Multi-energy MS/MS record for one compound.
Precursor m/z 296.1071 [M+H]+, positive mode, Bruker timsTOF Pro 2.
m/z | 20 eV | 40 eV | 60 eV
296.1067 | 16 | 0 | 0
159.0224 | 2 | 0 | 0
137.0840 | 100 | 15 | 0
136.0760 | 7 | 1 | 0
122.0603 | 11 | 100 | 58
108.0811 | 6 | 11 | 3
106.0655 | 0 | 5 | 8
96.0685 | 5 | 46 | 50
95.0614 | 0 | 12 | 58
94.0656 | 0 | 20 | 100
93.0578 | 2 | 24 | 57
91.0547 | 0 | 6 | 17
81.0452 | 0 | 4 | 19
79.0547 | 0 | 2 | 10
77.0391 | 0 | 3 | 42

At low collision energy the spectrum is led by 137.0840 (C8H11NO+); at high energy, 94.0656 (C6H8N+) takes over.
{"formula": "C13H17N3O3S", "smiles": "COc1ccc(C)cc1NS(=O)(=O)c1cn(C)nc1C", "name": "N-(2-methoxy-5-methylphenyl)-1,3-dimethyl-1H-pyrazole-4-sulfonamide"}
